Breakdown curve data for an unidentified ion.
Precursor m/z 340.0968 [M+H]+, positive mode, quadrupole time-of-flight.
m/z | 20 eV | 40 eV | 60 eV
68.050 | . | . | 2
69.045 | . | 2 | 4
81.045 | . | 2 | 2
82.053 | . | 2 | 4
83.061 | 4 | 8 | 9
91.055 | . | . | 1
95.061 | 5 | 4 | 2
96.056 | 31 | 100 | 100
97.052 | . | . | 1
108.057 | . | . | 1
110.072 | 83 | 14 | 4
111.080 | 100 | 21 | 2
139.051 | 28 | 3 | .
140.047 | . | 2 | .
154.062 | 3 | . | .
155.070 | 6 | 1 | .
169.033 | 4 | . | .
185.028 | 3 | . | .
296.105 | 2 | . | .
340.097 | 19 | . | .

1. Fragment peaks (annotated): 139.051 C6H7N2O2+; 110.072 C5H8N3+; 96.056 C4H6N3+
2. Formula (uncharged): C14H17N3O5S
3. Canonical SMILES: COc1ccc(C)cc1S(=O)(=O)NC(C(=O)O)c1ccnn1C
